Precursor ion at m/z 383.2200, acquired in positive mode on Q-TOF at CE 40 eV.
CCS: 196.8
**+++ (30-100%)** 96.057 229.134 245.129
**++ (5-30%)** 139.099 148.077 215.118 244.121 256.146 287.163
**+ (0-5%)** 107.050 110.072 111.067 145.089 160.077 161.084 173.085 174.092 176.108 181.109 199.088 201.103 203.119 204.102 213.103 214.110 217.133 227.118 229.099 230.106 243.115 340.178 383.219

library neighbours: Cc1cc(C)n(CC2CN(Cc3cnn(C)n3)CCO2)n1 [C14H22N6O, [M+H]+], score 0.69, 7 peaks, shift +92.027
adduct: [M+H]+
formula: C20H26N6O2
precursor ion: C20H27N6O2+
fragments: 245.129 C14H17N2O2+; 244.121 C12H14N5O+; 229.134 C14H17N2O+; 139.099 C6H11N4+; 96.057 C4H6N3+
name: 3-[1-(3-methoxyphenyl)-3,5-dimethyl-1H-pyrazol-4-yl]-4-[(2-methyl-2H-1,2,3-triazol-4-yl)methyl]morpholine
smiles: COc1cccc(-n2nc(C)c(C3COCCN3Cc3cnn(C)n3)c2C)c1
